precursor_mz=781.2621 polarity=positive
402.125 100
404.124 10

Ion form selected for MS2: [2M+Na]+. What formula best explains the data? C21H21N3O2S. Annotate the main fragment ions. 402.125 C21H21N3NaO2S+. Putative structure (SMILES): O=C(COc1ncnc2sc3c(c12)CCC3)NC1CCCc2ccccc21. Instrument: Bruker timsTOF Pro 2. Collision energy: 60 eV. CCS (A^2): 270.7.
